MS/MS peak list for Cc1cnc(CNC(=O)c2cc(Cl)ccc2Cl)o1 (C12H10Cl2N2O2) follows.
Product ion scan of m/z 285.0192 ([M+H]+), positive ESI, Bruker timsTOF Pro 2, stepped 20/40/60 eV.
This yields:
tall [> 30 %] | 96.045 [C5H6NO+] 144.961 [C6H3Cl2+] 172.957 [C7H3Cl2O+]
medium [5–30 %] | 108.984 [C6H2Cl+] 285.020 [C12H11Cl2N2O2+]
short [≤ 5 %] | 74.016 [C6H2+]
